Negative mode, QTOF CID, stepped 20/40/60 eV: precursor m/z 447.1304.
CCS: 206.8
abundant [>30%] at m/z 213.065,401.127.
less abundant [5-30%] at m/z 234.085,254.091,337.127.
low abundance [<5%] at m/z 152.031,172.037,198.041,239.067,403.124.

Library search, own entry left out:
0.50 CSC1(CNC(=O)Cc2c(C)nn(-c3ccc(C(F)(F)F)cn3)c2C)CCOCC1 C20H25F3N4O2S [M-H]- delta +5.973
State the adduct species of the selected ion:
[M+HCOO]-
Mass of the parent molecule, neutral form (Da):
402.1337
MolecularFormula:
C17H21F3N4O2S
Main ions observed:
401.127 C17H20F3N4O2S-; 254.091 C12H11F3N3-; 234.085 C12H10F2N3-
In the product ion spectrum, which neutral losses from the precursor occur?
CH2O2 (formic acid from the adduct) to 401.127
Report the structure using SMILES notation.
Cc1nn(-c2ccc(C(F)(F)F)cn2)c(C)c1CC(=O)NCC(C)S(C)=O
Common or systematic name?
2-{3,5-dimethyl-1-[5-(trifluoromethyl)pyridin-2-yl]-1H-pyrazol-4-yl}-N-(2-methanesulfinylpropyl)acetamide
